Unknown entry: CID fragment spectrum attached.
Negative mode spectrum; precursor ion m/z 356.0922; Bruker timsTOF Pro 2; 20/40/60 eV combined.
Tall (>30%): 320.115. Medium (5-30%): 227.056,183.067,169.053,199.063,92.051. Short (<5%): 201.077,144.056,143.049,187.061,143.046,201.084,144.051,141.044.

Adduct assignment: [M+Cl]-
exact_mass_neutral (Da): 321.1226
Assign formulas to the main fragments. 320.115 C17H14N5O2-, 227.056 C11H7N4O2-, 183.067 C10H7N4-
Give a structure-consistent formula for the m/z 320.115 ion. C17H14N5O2-
Losses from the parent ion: ClH (hydrogen chloride) to 320.115
Candidate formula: C17H15N5O2
Chemical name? N-phenyl-2-{[3-(1H-1,2,4-triazol-5-yl)phenyl]formamido}acetamide
Can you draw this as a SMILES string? O=C(CNC(=O)c1cccc(-c2ncn[nH]2)c1)Nc1ccccc1
